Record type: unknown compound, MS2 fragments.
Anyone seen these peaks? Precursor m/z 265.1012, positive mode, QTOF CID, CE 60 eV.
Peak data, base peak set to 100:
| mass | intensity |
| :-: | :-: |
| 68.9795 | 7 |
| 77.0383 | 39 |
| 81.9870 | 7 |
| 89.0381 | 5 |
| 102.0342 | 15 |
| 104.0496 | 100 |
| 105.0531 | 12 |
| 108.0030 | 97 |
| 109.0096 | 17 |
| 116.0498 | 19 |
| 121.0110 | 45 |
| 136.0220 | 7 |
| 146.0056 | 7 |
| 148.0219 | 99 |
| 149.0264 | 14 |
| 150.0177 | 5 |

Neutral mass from [M+H]+: 265.1012 - 1.0073 = 264.0939 Da.
For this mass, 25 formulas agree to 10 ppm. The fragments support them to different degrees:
C11H10F2N6 +1.6 ppm, 38%
C13H16N2O2S +2.6 ppm, 80%
C8H11F3N6O -2.7 ppm, 28%
C5H12F4N6O2 -7.1 ppm, 35%
C6H16F3N4O2P -9.0 ppm, 37%
Checked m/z 148.0219 again - fits C8H6NS+ under C13H16N2O2S, nothing fits under C11H10F2N6.
Fragments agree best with C13H16N2O2S, which has 7 rings plus double bonds and a +2.6 ppm error.
Interpretation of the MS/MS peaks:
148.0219 C8H6NS+, loss of C5H11NO2
146.0056 C8H4NS+, loss of C5H13NO2
136.0220 C7H6NS+, loss of C6H11NO2
77.0383 C6H5+, loss of C7H12N2O2S; phenyl
Substructure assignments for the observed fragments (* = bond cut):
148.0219 *Cc1nc2ccccc2s1
146.0056 *Cc1nc2ccccc2s1
136.0220 *c1nc2ccccc2s1
Result: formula C13H16N2O2S, SMILES c1ccc2nc(COCC(=O)NC(C)C)sc2c1
